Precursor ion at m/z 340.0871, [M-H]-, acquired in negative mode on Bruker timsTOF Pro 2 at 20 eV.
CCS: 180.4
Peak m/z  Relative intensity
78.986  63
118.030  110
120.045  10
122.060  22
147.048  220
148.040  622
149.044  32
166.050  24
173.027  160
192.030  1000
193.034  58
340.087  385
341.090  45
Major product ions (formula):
192.030 C9H6NO4-; 173.027 C7H9O3S-; 148.040 C8H6NO2-; 147.048 C6H11O2S-; 118.030 C7H4NO-
If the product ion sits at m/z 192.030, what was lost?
C6H12O2S
Formula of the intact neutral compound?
C15H19NO6S
Calc. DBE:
7
List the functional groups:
carboxylic acid; amide; methoxy; benzene ring
Please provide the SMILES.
COc1cc(NC(=O)CS(=O)(=O)C2CCCC2)ccc1C(=O)O
Can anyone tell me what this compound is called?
4-[2-(cyclopentanesulfonyl)acetamido]-2-methoxybenzoic acid
